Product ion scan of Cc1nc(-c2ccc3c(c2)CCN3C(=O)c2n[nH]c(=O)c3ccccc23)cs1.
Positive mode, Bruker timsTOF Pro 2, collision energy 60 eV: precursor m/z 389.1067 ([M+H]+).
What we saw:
30-100%:
90.034 117.045 130.066 145.040 174.038 175.045 215.065 216.072
5-30%:
132.081 143.074 147.027 173.031 176.053 184.022 188.054
